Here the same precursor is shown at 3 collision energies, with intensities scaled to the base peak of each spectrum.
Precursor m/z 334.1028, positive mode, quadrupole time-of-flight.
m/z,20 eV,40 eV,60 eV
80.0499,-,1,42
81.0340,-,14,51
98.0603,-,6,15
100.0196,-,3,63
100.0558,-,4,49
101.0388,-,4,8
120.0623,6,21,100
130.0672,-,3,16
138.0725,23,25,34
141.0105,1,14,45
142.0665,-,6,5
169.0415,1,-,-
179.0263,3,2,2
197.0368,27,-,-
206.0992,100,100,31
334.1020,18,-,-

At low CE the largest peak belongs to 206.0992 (C9H14F2NO2+); by high CE, 120.0623 (C5H8F2N+) is largest.
Note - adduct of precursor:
[M+H]+
Give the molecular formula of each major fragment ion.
206.0992 C9H14F2NO2+, 197.0368 C10H10ClO2+, 141.0105 C7H6ClO+, 138.0725 C5H10F2NO+, 130.0672 C6H9FNO+, 120.0623 C5H8F2N+, 100.0558 C5H7FN+, 100.0196 C4H3FNO+
MolecularFormula:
C15H18ClF2NO3
Translate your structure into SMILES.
O=C(CCCOc1ccc(Cl)cc1)N1CC(F)(F)CC1CO
